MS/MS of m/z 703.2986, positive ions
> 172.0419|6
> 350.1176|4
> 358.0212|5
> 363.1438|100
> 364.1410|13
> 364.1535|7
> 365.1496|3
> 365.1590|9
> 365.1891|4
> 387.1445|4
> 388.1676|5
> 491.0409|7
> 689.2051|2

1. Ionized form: [2M+Na]+
2. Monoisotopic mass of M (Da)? 340.1535
3. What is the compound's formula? C18H20N4O3
4. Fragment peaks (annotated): 363.1438 C18H20N4NaO3+
5. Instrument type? Bruker timsTOF Pro 2
6. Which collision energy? 40 eV
